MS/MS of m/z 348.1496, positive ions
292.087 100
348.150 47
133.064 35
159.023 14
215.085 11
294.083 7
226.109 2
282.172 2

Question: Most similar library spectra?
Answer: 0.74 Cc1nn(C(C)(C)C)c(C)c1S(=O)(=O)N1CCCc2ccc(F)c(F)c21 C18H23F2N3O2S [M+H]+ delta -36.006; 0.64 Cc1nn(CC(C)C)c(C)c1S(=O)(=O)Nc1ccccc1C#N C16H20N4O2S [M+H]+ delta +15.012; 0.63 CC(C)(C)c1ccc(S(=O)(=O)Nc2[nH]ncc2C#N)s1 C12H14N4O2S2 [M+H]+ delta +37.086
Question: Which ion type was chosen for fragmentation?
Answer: [M+H]+
Question: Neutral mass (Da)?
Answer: 347.1416
Question: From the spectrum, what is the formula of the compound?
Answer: C16H21N5O2S
Question: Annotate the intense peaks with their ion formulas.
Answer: 292.087 C12H14N5O2S+, 215.085 C9H15N2O2S+
Question: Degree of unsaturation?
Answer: 9
Question: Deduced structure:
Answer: Cc1nn(C(C)(C)C)c(C)c1S(=O)(=O)Nc1cccc2[nH]cnc12
Question: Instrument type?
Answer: Bruker timsTOF Pro 2
Question: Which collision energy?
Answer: 20 eV
Question: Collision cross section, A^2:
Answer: 186.4
